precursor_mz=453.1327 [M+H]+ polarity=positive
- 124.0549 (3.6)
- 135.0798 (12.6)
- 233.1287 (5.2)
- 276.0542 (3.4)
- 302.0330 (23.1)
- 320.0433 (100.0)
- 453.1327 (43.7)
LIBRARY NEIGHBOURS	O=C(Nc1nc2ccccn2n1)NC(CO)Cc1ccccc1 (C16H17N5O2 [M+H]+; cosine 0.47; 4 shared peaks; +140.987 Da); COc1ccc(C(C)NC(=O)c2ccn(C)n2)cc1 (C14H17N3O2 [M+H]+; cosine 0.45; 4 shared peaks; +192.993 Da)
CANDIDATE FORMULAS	C23H21ClN4O4 (+0.6 ppm), C11H23F6N4O6P (-1.1 ppm), C21H26ClN2O5P (-3.0 ppm), C12H23ClF2N6O8 (+4.5 ppm); 155 CHNOPSFCl formulas within 5 ppm
FORMULA	C23H21ClN4O4
SMILES	COc1ccccc1CCNC(=O)c1cn(C)c2c(=O)n(-c3ccc(Cl)cc3)c(=O)[nH]c12
INSTRUMENT	Orbitrap ID-X
COLLISION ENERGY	20% (normalized)
